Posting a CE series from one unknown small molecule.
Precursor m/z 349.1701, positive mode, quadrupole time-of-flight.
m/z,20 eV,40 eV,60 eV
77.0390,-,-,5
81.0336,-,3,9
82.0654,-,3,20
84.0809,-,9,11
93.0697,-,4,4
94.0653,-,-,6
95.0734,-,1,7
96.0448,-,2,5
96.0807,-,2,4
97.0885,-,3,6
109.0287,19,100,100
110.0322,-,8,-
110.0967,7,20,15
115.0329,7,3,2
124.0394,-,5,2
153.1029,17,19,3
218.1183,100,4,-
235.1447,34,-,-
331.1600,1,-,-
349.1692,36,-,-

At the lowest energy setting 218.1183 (C13H16NO2+) is the base peak; at the highest, 109.0287 (C6H5O2+) is.
1. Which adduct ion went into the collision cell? [M+H]+
2. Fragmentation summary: 235.1447 C13H19N2O2+, 218.1183 C13H16NO2+, 153.1029 C8H13N2O+, 110.0967 C7H12N+, 109.0287 C6H5O2+, 84.0809 C5H10N+, 82.0654 C5H8N+
3. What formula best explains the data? C17H24N4O2S
4. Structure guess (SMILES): n1(C)ccnc1SCc1ccc(C(=O)N2CCCC(C(C)N)C2)o1
